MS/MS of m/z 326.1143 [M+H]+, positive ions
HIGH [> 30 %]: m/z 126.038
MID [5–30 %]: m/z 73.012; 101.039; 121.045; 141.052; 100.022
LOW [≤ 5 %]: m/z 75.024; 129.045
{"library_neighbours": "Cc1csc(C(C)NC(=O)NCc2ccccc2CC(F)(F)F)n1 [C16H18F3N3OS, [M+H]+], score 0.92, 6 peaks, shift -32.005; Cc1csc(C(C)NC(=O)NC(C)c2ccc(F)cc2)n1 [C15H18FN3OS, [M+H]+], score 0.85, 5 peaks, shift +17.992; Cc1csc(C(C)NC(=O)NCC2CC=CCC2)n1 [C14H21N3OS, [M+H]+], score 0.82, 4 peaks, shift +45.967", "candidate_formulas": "C14H16FN3O5 (-1.2 ppm), C15H17F2N3OS (+3.0 ppm), C12H16ClN7O2 (+5.0 ppm), C8H14F3N9S (+7.8 ppm), C14H16F5NO2 (-9.5 ppm); 56 CHNOPSFCl formulas within 10 ppm", "formula": "C15H17F2N3OS", "fragments": "141.052 C8H7F2+; 121.045 C8H6F+; 100.022 C4H6NS+", "smiles": "Cc1csc(C(C)NC(=O)NC(C)c2ccc(F)cc2F)n1", "instrument": "Bruker timsTOF Pro 2", "collision_energy": "60 eV", "ccs": "171.9"}
